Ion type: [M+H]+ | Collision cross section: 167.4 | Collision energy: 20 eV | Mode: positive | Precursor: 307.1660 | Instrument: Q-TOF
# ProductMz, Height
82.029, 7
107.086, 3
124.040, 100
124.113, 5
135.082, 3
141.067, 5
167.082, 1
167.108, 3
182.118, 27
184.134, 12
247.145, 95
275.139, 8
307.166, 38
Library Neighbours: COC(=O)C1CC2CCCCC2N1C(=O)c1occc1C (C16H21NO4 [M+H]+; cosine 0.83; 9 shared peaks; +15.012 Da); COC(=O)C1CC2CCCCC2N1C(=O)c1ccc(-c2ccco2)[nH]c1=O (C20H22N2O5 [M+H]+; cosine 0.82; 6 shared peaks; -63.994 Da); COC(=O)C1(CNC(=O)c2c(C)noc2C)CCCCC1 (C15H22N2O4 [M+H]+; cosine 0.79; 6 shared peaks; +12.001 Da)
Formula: C16H22N2O4
Fragments: 275.139 C15H19N2O3+; 247.145 C14H19N2O2+; 184.134 C10H18NO2+; 182.118 C10H16NO2+; 141.067 C6H9N2O2+; 124.113 C8H14N+; 124.040 C6H6NO2+; 82.029 C4H4NO+
Neutral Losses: CH4O (methanol) to 275.139
Smiles: COC(=O)C1CC2CCCCC2N1C(=O)c1c(C)noc1C
